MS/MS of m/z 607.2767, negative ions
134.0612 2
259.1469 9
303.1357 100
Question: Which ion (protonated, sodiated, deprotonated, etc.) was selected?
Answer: [2M-H]-
Question: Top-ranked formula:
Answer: C16H20N2O4
Question: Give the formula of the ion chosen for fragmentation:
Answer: C32H39N4O8-
Question: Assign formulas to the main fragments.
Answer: 303.1357 C16H19N2O4-, 259.1469 C15H19N2O2-
Question: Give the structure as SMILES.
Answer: O=C(c1cc(C2CC2)[nH]c(=O)c1)N1CCC(CC(=O)O)CC1
Question: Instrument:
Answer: Bruker timsTOF Pro 2
Question: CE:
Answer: 40 eV
Question: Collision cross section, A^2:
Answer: 244.2
